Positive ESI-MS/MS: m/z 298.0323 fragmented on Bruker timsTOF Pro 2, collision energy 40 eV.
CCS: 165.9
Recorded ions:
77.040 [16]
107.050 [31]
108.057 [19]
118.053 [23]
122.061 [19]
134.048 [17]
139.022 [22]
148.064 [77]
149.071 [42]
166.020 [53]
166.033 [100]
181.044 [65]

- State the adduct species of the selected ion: [M+H]+
- Give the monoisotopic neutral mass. 297.0242
- Formula, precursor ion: C11H12N3O3S2+
- Annotate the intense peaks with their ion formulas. 122.061 C7H8NO+; 107.050 C7H7O+; 77.040 C6H5+
- Interpret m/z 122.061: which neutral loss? C4H4N2O2S2
- Best-fit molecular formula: C11H11N3O3S2
- Double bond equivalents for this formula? 8
- What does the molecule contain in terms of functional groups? carboxylic acid; methoxy; aniline nitrogen; thioether; benzene ring
- Propose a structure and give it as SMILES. c1cc(Nc2nnc(SCC(=O)O)s2)cc(OC)c1
